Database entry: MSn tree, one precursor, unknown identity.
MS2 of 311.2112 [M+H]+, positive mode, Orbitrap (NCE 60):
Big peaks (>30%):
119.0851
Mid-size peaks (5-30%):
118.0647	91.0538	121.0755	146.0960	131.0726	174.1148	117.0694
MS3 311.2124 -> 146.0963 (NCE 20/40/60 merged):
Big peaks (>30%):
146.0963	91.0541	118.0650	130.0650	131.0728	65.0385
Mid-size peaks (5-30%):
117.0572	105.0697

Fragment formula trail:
C20H27N2O+ -(C10H15NO)-> C10H12N+
FORMULA: C20H26N2O
SMILES: Cc1ccc(C(O)CN2CCN(c3ccccc3C)CC2)cc1
NAME: 1-(4-METHYLPHENYL)-2-[4-(2-METHYLPHENYL)PIPERAZIN-1-YL]ETHAN-1-OL
